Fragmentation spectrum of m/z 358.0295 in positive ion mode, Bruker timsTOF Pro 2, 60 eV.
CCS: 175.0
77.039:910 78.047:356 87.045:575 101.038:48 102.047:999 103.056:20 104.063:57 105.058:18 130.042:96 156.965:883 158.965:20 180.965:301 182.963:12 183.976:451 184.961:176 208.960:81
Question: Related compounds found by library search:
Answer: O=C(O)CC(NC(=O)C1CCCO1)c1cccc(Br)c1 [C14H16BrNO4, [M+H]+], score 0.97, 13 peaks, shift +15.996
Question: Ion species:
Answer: [M+H]+
Question: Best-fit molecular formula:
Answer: C14H16BrNO5
Question: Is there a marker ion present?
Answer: 77.039 = phenyl
Question: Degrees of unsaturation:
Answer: 7
Question: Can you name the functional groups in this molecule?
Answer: carboxylic acid; amide; benzene ring; aryl bromide
Question: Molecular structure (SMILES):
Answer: O=C(O)CC(NC(=O)C1COCCO1)c1cccc(Br)c1
